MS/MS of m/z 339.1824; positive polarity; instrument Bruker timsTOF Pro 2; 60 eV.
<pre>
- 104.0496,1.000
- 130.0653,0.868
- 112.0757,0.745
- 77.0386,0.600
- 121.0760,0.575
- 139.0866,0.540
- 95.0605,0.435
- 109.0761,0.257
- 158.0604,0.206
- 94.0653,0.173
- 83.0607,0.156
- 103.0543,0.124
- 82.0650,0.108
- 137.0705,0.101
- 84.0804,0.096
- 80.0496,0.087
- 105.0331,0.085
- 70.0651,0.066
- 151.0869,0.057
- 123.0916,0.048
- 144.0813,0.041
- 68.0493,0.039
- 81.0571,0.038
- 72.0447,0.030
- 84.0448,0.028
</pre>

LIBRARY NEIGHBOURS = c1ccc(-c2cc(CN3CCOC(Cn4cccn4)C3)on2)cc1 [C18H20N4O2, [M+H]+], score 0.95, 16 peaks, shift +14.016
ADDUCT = [M+H]+
FORMULA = C19H22N4O2
DIAGNOSTIC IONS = 77.0386 = phenyl
SMILES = Cc1cnn(CC2CN(Cc3cc(-c4ccccc4)no3)CCO2)c1
